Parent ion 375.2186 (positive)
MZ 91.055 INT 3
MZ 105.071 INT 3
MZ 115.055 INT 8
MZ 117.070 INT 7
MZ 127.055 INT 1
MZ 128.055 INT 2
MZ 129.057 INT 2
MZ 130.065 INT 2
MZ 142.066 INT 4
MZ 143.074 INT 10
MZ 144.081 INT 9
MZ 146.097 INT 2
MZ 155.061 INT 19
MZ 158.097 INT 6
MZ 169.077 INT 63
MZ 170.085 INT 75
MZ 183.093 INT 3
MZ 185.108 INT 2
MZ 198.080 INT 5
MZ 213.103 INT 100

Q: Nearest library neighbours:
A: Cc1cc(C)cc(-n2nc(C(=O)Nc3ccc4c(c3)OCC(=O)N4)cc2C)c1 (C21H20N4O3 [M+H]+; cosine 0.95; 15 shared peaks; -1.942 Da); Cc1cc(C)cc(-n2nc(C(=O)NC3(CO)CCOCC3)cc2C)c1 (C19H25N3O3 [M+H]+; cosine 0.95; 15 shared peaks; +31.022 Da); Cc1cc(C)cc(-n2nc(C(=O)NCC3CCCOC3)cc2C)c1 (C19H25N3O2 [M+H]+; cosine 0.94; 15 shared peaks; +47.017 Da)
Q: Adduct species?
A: [M+H]+
Q: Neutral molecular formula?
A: C23H26N4O
Q: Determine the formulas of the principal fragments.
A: 213.103 C13H13N2O+; 170.085 C11H10N2+; 169.077 C11H9N2+
Q: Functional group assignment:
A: amide; benzene ring; pyridine; piperidine; pyrazole
Q: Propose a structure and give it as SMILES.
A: c1c(C)cc(C)cc1-n1nc(C(=O)N2CCC(c3ccncc3)CC2)cc1C
Q: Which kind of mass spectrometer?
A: Bruker timsTOF Pro 2
Q: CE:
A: 60 eV
Q: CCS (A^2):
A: 200.1
